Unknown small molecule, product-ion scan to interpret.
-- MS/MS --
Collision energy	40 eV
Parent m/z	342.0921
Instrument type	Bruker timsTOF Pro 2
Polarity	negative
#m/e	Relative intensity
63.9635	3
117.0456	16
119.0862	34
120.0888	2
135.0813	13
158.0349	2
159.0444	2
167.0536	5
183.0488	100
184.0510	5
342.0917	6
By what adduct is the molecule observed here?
[M-H]-
Formula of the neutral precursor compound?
C17H17N3O3S
Give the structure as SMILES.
CC(C)c1cccc(S(=O)(=O)Nc2cc(-c3cccnc3)on2)c1
